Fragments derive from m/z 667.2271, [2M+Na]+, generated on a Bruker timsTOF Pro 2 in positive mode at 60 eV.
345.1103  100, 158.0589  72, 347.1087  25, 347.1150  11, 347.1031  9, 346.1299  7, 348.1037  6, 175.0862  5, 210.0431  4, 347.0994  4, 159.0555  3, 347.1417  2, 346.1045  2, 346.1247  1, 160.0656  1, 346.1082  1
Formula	C15H19ClN4O2
Fragments	175.0862 C10H11N2O+
Groups	amide, pyridine, pyrazole, aryl chloride
Smiles	C(C(=O)NCc1c(C)cc(C)[nH]c1=O)n1nc(C)c(Cl)c1C
